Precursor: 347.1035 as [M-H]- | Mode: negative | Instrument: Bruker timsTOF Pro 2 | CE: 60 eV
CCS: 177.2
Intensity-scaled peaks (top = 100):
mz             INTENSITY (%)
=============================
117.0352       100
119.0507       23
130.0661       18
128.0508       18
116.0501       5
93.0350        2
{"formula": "C20H16N2O4", "smiles": "O=C(Cc1c[nH]c2ccccc12)NCc1c(C(=O)O)oc2ccccc12", "name": "3-{[2-(1H-indol-3-yl)acetamido]methyl}-1-benzofuran-2-carboxylic acid"}
